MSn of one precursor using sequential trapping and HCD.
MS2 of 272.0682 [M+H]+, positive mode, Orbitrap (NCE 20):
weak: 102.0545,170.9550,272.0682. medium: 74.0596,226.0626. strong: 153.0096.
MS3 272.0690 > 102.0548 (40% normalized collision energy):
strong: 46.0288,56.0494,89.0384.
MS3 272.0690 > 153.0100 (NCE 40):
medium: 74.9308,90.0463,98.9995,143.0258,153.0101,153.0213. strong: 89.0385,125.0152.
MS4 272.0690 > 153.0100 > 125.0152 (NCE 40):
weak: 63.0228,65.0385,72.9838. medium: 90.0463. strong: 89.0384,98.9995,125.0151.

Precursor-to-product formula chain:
C12H15ClNO4+ -(C8H7ClO2)-> C4H8NO2+
C12H15ClNO4+ -(C4H9NO3)-> C8H6ClO+ -(CO)-> C7H6Cl+
formula: C12H14ClNO4
smiles: Cc1ccc(C(=O)NCC(C)(O)C(=O)O)cc1Cl
